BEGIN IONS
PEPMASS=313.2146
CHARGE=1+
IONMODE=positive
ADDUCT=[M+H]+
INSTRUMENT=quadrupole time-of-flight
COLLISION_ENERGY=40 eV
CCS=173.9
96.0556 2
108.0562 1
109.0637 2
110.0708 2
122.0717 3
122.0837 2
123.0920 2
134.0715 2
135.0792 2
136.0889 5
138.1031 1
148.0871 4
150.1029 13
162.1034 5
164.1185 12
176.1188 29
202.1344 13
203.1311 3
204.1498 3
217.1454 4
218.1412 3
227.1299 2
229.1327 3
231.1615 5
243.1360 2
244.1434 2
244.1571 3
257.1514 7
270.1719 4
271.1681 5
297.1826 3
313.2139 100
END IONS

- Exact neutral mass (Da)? 312.2062
- Proposed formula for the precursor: C17H25N6+
- Main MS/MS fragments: 257.1514 C13H17N6+; 202.1344 C12H16N3+; 176.1188 C10H14N3+; 164.1185 C9H14N3+; 150.1029 C8H12N3+
- Which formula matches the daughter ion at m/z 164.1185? C9H14N3+
- Product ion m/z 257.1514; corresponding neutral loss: C4H8
- What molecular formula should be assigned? C17H24N6
- Number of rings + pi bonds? 9
- Substructure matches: aniline nitrogen; piperidine; pyrimidine
- 2D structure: CC(C)c1nccc(N2CCC(c3nncn3C3CC3)CC2)n1
